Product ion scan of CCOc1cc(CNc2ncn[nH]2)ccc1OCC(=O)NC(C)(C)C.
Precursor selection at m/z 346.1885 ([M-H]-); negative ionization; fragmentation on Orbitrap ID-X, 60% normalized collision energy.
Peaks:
{280.0718, 0.155}
{201.0411, 0.032} [C9H5N4O2-]
{95.0356, 0.035}
{83.0357, 0.814} [C2H3N4-]
{82.0279, 1.000} [C2H2N4-]
